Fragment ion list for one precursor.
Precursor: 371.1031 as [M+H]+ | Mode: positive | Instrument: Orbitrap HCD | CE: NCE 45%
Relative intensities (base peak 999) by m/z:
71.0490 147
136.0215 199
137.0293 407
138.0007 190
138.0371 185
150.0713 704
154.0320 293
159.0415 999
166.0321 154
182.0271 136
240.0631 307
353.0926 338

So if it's [M+H]+, the molecule itself is 371.1031 - 1.0073 = 370.0958 Da.
Entry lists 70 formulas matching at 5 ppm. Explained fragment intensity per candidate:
C15H14N8O2S -0.6 ppm, 83%
C17H17F3N2O2S -1.2 ppm, 100%
C12H23N2O7PS -1.4 ppm, 83%
C13H24FN2O3PS2 +2.2 ppm, 92%
The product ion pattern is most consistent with C17H17F3N2O2S (mass error -1.2 ppm, RDBE 9).
With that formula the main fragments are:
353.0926 C17H16F3N2OS+, loss of water (H2O)
166.0321 C8H8NOS+, loss of C9H10F3NO
159.0415 C8H6F3+, loss of C9H12N2O2S
154.0320 C7H8NOS+, loss of C10H10F3NO
150.0713 C9H9FN+, loss of C8H9F2NO2S
138.0371 C7H8NS+, loss of C10H10F3NO2
138.0007 C6H4NOS+, loss of C11H14F3NO
137.0293 C7H7NS+, loss of C10H11F3NO2
136.0215 C7H6NS+, loss of C10H12F3NO2
Proposed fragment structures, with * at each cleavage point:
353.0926 *CCCC(*)c1ncc(C(=O)N(C)Cc2ccccc2C(F)(F)F)s1
159.0415 *Cc1ccccc1C(F)(F)F
154.0320 *c1cnc(C2CCCO2)s1
This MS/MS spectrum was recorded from CN(Cc1ccccc1C(F)(F)F)C(=O)c1cnc(C2CCCO2)s1, which has the formula C17H17F3N2O2S.
